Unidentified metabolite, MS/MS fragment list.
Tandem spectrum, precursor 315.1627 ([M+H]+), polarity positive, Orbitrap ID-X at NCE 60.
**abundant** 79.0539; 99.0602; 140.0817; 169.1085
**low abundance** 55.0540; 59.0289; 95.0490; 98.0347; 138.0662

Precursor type [M+H]+; M(neutral) = 315.1627 - 1.0073 = 314.1554 Da.
Elemental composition C14H20F2N4O2 (0.0 ppm, RDBE 6), picked from 16 formulas within 5 ppm.
Subformula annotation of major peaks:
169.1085 C7H13N4O+, loss of C7H8F2O
140.0817 C6H10N3O+, loss of C8H11F2NO
99.0602 C6H8F+, loss of C8H13FN4O2
98.0347 C3H4N3O+, loss of C11H17F2NO
95.0490 C6H7O+, loss of C8H14F2N4O
79.0539 C6H7+, loss of C8H14F2N4O2
55.0540 C4H7+, loss of C10H14F2N4O2
Annotated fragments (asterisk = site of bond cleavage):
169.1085 *N1CCCC(c2nc(=O)[nH][nH]2)C1
98.0347 *C(*)c1nc(=O)[nH][nH]1
Structure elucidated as O=C(C1CCC(F)(F)CC1)N1CCCC(c2nc(=O)[nH][nH]2)C1; its formula is C14H20F2N4O2.
